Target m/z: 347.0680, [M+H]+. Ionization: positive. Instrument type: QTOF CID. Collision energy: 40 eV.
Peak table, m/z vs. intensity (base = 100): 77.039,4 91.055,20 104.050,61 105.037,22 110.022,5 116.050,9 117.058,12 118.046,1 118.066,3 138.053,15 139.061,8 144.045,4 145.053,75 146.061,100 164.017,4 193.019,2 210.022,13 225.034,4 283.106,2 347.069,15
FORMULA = C14H13F3N2O3S
NAME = 2-phenyl-N-[1-(2,2,2-trifluoroethyl)cyclopropyl]-1,3-oxazole-5-sulfonamide
SMILES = O=S(=O)(NC1(CC(F)(F)F)CC1)c1cnc(-c2ccccc2)o1
